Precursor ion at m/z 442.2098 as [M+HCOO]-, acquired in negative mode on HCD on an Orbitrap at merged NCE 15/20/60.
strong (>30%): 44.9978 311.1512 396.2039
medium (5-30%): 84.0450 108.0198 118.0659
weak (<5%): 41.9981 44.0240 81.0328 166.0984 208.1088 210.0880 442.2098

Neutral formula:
C21H27N5O3
Annotate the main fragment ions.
396.2039 C21H26N5O3-; 311.1512 C17H19N4O2-; 84.0450 C4H6NO-
What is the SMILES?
O=C(Nc1cnn(CC2CCCO2)c1)NC(CN1CCCC1=O)c1ccccc1
